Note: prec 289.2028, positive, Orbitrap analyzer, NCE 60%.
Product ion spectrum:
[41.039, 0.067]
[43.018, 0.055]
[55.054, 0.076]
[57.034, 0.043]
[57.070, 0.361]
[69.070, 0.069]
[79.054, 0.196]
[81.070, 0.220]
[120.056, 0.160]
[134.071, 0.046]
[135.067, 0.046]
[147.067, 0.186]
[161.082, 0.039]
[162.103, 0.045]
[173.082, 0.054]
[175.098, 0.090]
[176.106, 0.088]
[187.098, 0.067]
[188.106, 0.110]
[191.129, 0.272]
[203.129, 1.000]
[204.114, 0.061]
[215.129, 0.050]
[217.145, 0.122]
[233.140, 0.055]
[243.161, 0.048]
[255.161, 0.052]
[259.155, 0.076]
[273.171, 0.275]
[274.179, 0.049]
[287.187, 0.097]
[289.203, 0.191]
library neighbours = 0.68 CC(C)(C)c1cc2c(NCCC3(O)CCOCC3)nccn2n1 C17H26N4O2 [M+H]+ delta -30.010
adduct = [M+H]+
formula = C16H24N4O
smiles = CC(C)(C)c1cc2c(N3CCC(CO)CC3)nccn2n1
